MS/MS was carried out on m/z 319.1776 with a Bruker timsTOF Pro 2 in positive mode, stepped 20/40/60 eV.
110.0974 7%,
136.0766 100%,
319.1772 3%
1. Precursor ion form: [M+H]+
2. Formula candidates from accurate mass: C11H25F3N4OS (+0.6 ppm), C16H22N4O3 (+3.6 ppm), C10H24F2N4O5 (-3.6 ppm), C9H19FN10O2 (+8.4 ppm), C16H25ClF2N2 (+9.1 ppm); 25 CHNOPSFCl formulas within 10 ppm
3. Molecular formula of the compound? C16H22N4O3
4. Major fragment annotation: 136.0766 C8H10NO+, 110.0974 C7H12N+
5. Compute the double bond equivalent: 8
6. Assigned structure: Cc1cc(C(=O)NC2COCC2Oc2cnn(C)c2)c(C)n1C
